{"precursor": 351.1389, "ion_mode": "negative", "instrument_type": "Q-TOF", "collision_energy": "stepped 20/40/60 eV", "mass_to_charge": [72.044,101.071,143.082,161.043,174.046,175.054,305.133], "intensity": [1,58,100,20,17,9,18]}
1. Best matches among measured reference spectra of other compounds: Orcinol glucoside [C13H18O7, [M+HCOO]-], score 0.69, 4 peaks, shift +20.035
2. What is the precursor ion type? [M+HCOO]-
3. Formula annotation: C16H22N2O2S
4. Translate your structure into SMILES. CC(=O)NCCNC(=O)CSC1CCCc2ccccc21
